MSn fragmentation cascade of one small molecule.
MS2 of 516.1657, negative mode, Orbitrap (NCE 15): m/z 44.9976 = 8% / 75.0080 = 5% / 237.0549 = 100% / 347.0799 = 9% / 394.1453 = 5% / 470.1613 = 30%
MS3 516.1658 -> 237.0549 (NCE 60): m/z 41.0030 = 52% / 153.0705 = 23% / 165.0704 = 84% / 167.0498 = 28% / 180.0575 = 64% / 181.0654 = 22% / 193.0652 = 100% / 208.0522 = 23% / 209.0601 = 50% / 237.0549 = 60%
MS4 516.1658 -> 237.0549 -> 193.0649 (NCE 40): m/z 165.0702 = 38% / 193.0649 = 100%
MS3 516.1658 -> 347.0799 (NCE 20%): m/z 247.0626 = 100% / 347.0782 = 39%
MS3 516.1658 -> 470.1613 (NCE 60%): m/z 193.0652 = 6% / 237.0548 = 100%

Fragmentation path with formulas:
C29H26NO8- -(C14H17NO5)-> C15H9O3- -(CO2)-> C14H9O-
C29H26NO8- -(C9H13O3)-> C20H13NO5-
C29H26NO8- -(CH2O2)-> C28H24NO6-
Precursor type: [M+HCOO]-. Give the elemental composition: C28H25NO6. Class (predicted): Neoflavonoids. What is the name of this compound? EiM07-19709. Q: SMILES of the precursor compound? c1ccccc1-c1cc(=O)oc2cc(OC(C)C(=O)NC(Cc3ccccc3)C(=O)OC)ccc12.
